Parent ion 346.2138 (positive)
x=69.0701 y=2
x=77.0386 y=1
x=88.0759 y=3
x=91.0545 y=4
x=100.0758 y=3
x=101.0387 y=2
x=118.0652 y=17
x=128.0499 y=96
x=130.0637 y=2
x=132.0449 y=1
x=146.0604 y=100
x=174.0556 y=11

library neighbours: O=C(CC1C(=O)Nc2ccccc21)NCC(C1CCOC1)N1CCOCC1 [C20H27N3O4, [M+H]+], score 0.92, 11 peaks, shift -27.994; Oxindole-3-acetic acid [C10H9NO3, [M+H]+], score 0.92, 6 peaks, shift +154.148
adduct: [M+H]+
formula: C19H27N3O3
fragments: 174.0556 C10H8NO2+; 146.0604 C9H8NO+; 128.0499 C9H6N+; 118.0652 C8H8N+; 91.0545 C7H7+
diagnostic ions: 100.0758 = methylene-morpholinium; 91.0545 = benzyl/tropylium
smiles: CC(C)C(CNC(=O)C1CC(=O)Nc2ccccc21)N1CCOCC1
instrument: Bruker timsTOF Pro 2
collision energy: 60 eV
ccs: 177.1
